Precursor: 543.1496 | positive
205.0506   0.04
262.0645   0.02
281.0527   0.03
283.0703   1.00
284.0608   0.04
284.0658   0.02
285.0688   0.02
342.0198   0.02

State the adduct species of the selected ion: [2M+Na]+
Anyone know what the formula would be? C13H12N2O4
MS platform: Bruker timsTOF Pro 2
Which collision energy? stepped 20/40/60 eV
